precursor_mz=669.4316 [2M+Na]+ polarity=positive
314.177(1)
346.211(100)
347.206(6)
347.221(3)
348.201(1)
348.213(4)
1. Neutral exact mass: 323.2209
2. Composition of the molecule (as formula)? C17H29N3O3
3. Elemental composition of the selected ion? C34H58N6NaO6+
4. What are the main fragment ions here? 346.211 C17H29N3NaO3+
5. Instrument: Bruker timsTOF Pro 2
6. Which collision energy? 60 eV
7. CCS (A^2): 250.3
